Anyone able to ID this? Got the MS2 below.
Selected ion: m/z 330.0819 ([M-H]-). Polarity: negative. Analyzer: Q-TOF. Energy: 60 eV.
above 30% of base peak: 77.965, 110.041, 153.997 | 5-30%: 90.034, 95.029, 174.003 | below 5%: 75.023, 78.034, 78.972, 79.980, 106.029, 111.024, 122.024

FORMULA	C14H18FNO5S
SMILES	O=C(O)C(CNS(=O)(=O)c1ccccc1F)C1CCOCC1
